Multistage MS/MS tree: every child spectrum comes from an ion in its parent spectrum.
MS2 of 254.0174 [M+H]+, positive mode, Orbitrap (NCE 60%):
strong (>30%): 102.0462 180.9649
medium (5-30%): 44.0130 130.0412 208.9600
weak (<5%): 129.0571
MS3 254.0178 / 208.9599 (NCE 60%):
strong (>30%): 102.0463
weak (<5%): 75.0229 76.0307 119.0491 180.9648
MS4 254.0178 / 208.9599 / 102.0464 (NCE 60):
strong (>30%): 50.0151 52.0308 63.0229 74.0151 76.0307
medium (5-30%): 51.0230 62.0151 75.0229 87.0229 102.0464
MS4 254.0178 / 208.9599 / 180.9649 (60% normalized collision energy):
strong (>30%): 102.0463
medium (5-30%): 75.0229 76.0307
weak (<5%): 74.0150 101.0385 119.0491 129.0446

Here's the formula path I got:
C11H13BrNO+, minus C2H7N gives C9H6BrO+, minus CBrO gives C8H6+
C11H13BrNO+, minus C2H7N gives C9H6BrO+, minus CO gives C8H6Br+
What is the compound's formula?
C11H12BrNO
Identify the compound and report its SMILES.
CCNC(=O)C=Cc1cccc(Br)c1
Can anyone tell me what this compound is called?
Cinromide
